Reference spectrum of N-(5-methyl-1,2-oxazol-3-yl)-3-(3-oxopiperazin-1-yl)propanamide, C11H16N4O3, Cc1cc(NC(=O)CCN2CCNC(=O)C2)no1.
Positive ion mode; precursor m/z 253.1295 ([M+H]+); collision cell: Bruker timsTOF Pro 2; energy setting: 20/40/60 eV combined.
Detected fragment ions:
over 30%	85.076; 113.071
5 to 30%	153.067; 253.131
up to 5%	99.056; 225.134
